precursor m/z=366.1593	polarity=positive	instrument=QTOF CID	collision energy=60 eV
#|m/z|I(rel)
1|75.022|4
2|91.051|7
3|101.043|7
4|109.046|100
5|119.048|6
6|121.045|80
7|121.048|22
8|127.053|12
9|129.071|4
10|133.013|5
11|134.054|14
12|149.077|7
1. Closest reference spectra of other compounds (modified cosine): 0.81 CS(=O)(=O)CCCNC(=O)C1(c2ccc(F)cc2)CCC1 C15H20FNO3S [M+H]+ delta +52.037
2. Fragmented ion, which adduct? [M+Na]+
3. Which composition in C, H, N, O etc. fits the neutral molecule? C19H22FN3O2
4. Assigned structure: CC(=O)N1CCCC(c2nc(C3(c4ccc(F)cc4)CCC3)no2)C1
